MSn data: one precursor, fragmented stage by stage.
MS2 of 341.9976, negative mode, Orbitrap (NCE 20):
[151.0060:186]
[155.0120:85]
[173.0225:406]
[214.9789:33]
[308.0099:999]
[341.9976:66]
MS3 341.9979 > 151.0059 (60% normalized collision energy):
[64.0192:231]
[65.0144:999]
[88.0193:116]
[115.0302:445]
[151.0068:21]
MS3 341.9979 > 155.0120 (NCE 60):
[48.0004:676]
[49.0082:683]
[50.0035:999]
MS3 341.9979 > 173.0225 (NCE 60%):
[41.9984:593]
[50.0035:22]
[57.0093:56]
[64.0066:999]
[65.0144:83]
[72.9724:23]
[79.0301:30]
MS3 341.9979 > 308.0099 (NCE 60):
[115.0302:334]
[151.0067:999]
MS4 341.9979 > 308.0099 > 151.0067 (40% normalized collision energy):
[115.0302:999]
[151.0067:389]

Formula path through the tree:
C12H10Cl2N5OS- -(C7H6ClNOS)-> C5H4ClN4-
C12H10Cl2N5OS- -(C7H4ClNS)-> C5H6ClN4O-
C12H10Cl2N5OS- -(H2S)-> C12H8Cl2N5O-
adduct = [M-H]-
formula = C12H11Cl2N5OS
smiles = Cn1cc(Cl)c(C(=O)NNC(=S)Nc2cccc(Cl)c2)n1
name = 2-[(4-chloro-1-methyl-1H-pyrazol-3-yl)carbonyl]-N-(3-chlorophenyl)hydrazinecarbothioamide
